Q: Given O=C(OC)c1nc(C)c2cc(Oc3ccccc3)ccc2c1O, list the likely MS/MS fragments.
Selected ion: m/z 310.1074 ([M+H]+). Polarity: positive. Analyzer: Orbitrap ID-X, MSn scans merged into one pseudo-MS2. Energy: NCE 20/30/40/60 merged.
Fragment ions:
-----
• 65.039 → 4 = C5H5+
• 77.039 → 3 = C6H5+
• 102.046 → 3
• 116.049 → 5
• 129.057 → 6 = C9H7N+
• 194.096 → 4 = C14H12N+
• 195.080 → 41
• 222.092 → 68 = C15H12NO+
• 234.092 → 7 = C16H12NO+
• 237.079 → 8 = C15H11NO2+
• 250.086 → 28 = C16H12NO2+
• 252.102 → 4 = C16H14NO2+
• 268.097 → 60 = C16H14NO3+
• 278.081 → 8 = C17H12NO3+
• 296.092 → 100 = C17H14NO4+
• 310.108 → 70 = C18H16NO4+
-----
